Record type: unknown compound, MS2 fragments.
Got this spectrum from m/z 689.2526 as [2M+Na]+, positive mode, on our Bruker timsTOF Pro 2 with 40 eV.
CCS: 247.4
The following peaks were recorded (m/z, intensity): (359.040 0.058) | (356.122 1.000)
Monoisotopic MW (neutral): 333.1311
Which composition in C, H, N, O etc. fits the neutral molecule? C17H20FN3OS
Detected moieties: amide, benzene ring, pyrrolidine, thiazole, aryl fluoride
Enter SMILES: C1CCN(c2nc(CCNC(=O)c3cc(F)ccc3C)cs2)C1
Name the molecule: 5-fluoro-2-methyl-N-{2-[2-(pyrrolidin-1-yl)-1,3-thiazol-4-yl]ethyl}benzamide
